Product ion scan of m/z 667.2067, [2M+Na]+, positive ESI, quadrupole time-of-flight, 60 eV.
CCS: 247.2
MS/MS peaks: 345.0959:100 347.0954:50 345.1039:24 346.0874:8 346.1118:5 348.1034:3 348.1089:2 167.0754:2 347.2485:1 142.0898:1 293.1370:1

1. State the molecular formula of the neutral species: C16H19ClN2O3
